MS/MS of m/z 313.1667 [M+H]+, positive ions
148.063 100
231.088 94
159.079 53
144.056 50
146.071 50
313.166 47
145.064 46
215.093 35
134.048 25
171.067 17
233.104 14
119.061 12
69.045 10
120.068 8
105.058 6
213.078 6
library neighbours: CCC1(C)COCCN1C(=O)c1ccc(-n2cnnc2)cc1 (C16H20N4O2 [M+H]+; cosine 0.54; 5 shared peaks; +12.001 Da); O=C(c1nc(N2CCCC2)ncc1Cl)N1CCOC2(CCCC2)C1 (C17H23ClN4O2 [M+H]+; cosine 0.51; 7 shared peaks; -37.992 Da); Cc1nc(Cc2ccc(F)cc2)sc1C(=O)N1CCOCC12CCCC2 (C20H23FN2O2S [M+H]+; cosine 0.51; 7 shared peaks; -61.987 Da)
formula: C17H20N4O2
fragments: 233.104 C11H13N4O2+, 231.088 C11H11N4O2+, 215.093 C11H11N4O+, 171.067 C9H7N4+, 148.063 C8H8N2O+, 146.071 C8H8N3+, 144.056 C8H6N3+, 134.048 C7H6N2O+
name: 3-cyclopropyl-4-[4-(1H-imidazol-1-yl)pyridine-2-carbonyl]-3-methylmorpholine
smiles: C1CC1C1(C)COCCN1C(=O)c1cc(-n2ccnc2)ccn1
instrument: Bruker timsTOF Pro 2
collision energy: 40 eV
ccs: 188.0
